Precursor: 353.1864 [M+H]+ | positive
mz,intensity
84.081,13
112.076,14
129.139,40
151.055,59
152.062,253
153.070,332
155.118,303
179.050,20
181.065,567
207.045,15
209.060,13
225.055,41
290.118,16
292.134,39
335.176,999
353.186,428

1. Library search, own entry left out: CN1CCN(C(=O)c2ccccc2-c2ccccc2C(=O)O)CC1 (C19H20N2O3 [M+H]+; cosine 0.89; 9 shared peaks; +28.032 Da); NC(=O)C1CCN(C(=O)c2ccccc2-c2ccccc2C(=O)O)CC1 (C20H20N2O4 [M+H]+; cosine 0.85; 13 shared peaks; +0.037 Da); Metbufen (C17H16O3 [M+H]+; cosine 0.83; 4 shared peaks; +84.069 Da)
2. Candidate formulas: C21H24N2O3 (+1.2 ppm), C19H26F2N2S (+1.8 ppm), C19H23F3N2O (+8.2 ppm), C16H22F2N6O (-9.1 ppm); 48 CHNOPSFCl formulas within 10 ppm
3. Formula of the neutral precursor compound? C21H24N2O3
4. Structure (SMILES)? c1ccc(-c2ccccc2C(=O)O)c(C(=O)N2CCC(CN(C)C)C2)c1
5. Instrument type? Bruker timsTOF Pro 2
6. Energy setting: stepped 20/40/60 eV
7. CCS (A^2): 176.2
